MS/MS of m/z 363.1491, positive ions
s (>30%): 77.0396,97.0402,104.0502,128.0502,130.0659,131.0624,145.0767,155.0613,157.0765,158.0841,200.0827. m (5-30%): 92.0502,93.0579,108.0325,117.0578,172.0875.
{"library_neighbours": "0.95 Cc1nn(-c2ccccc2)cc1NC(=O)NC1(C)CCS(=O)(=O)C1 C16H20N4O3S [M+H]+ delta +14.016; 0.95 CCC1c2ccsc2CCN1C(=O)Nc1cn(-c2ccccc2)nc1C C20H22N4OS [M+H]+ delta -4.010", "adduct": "[M+H]+", "neutral_mass": "362.1413", "candidate_formulas": "C17H22N4O3S (+1.6 ppm), C11H24F2N4O5S (-4.8 ppm), C13H26Cl2F2N4O (-9.2 ppm); 93 CHNOPSFCl formulas within 10 ppm", "formula": "C17H22N4O3S", "smiles": "Cc1nn(-c2ccccc2)cc1NC(=O)N(CCS(C)(=O)=O)C1CC1", "name": "3-cyclopropyl-3-(2-methanesulfonylethyl)-1-(3-methyl-1-phenyl-1H-pyrazol-4-yl)urea", "instrument": "Bruker timsTOF Pro 2", "collision_energy": "60 eV", "ccs": "188.8"}
